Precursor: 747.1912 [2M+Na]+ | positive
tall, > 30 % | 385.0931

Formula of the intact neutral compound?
C18H19ClN2O4
Precursor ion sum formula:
C36H38Cl2N4NaO8+
IHD?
10
MS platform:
Bruker timsTOF Pro 2
Energy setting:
40 eV
Collision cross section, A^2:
264.6
